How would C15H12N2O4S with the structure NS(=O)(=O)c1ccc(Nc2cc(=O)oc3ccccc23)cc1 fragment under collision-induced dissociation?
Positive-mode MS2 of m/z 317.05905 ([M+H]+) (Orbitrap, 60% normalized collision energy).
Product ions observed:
strong (>30%): 134.03612 165.06979 180.08078 191.07280 [C14H9N+] 208.07570 [C14H10NO+] 209.08359 [C14H11NO+] 236.07057 [C15H10NO2+] 237.07838 [C15H11NO2+]
medium (5-30%): 134.02356 145.02830 [C9H5O2+] 153.06973 190.06506 [C14H8N+] 192.08069 [C14H10N+] 207.06784 [C14H9NO+] 252.06549 269.06827
